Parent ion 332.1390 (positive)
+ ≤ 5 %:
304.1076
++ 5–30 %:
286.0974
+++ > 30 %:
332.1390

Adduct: [M+H]+
Candidate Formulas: C12H18F5N3O2 (-0.6 ppm), C20H17N3O2 (-1.1 ppm), C10H23F2N5OS2 (+1.6 ppm), C11H23ClFN3O5 (+2.1 ppm), C14H22ClF4NO (-2.7 ppm); 29 CHNOPSFCl formulas within 5 ppm
Formula: C20H17N3O2
Fragments: 304.1076 C18H14N3O2+, 286.0974 C18H12N3O+
Instrument: Orbitrap ID-X
Collision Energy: NCE 20%
